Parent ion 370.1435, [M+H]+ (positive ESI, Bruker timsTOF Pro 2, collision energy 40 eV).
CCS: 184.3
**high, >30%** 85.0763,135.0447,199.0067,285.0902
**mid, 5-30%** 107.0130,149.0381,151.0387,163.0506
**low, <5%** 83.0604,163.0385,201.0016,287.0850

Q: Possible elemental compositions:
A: C16H23N3O5S (+1.0 ppm), C8H23Cl2F2N9O (-2.3 ppm), C12H24F5N3S2 (+8.2 ppm), C12H24F4NO5P (+9.2 ppm); 88 CHNOPSFCl formulas within 10 ppm
Q: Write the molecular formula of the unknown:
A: C16H23N3O5S
Q: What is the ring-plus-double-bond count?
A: 7
Q: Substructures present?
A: sulfonamide; urea; benzene ring; piperazine
Q: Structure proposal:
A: O=S(=O)(c1ccc2c(c1)OCCO2)N1CCN(C(=O)NCCC)CC1
